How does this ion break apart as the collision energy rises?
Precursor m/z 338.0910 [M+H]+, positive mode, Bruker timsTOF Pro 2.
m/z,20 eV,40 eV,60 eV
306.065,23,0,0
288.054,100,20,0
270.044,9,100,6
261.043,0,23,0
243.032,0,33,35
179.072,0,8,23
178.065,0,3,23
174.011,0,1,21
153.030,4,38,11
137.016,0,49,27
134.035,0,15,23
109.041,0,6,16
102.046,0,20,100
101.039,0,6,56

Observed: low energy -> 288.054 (C14H11ClN3O2+) base peak; high energy -> 102.046 (C8H6+) base peak.
Deduce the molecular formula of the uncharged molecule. C15H16ClN3O4. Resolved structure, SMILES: COC(CNC(=O)c1n[nH]c(C)c1C(=O)O)c1cccc(Cl)c1. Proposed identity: 3-{[2-(3-chlorophenyl)-2-methoxyethyl]carbamoyl}-5-methyl-1H-pyrazole-4-carboxylic acid.
